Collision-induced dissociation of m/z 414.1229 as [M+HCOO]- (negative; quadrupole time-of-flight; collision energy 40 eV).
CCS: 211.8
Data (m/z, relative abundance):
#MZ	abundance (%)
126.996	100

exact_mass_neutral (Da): 369.1244. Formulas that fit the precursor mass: C20H20ClN3O2 (+0.8 ppm), C16H18F3N5S (+3.2 ppm), C11H24F4N3O2PS (-4.3 ppm), C13H14F3N9O (-7.2 ppm), C17H24ClN3O2S (-8.3 ppm); 92 CHNOPSFCl formulas within 10 ppm. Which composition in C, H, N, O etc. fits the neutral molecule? C20H20ClN3O2. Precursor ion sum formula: C21H21ClN3O4-. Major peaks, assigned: 126.996 C6H4ClO-. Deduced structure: N#Cc1cccc(NCC(=O)N2CCC(Oc3ccccc3Cl)CC2)c1.
